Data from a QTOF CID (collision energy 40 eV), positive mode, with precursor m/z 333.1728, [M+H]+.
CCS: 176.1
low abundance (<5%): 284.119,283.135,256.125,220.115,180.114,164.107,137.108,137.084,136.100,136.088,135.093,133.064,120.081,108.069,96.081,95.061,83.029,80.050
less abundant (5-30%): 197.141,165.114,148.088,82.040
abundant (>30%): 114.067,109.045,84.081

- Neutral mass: 332.1649
- Formula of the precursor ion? C17H22FN4O2+
- Which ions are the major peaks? 114.067 C4H8N3O+; 109.045 C7H6F+; 84.081 C5H10N+
- Annotate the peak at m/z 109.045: C7H6F+
- For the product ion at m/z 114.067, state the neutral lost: C13H14FNO
- Any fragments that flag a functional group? 109.045 = fluorobenzyl; 84.081 = tetrahydropyridinium (piperidine type)
- Proposed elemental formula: C17H21FN4O2
- From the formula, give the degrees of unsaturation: 9
- Please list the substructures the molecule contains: amide, methoxy, benzene ring, piperidine, aryl fluoride
- Please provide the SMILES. COCc1n[nH]c(C2CCCCN2C(=O)Cc2ccccc2F)n1
